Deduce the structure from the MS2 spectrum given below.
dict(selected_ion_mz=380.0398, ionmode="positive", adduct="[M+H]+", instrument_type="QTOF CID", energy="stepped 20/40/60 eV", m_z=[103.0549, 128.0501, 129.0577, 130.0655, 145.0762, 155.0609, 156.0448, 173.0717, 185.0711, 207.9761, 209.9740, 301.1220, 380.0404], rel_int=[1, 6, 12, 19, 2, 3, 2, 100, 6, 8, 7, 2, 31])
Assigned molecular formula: C19H14BrN3O. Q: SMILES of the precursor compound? O=C(NCc1cc2cc(Br)ccc2[nH]1)c1ccc2ncccc2c1.
